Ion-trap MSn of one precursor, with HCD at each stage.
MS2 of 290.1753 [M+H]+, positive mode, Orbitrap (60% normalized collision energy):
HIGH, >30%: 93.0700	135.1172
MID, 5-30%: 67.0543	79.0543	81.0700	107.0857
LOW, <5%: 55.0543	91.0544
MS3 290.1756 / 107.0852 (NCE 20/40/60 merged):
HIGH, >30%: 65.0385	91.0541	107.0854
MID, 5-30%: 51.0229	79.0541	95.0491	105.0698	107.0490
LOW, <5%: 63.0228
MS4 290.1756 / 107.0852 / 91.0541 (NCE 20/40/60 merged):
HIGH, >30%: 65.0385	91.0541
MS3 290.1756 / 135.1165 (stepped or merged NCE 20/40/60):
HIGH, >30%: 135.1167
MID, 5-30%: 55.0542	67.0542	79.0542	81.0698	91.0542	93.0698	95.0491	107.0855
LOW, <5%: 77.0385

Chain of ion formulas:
C17H24NO3+, minus C9H13NO3 gives C8H11+, minus CH4 gives C7H7+
C17H24NO3+, minus C7H9NO3 gives C10H15+
FORMULA: C17H23NO3
SMILES: COCc1ccc(C(=O)NC23CC4CC(CC(C4)C2)C3)o1
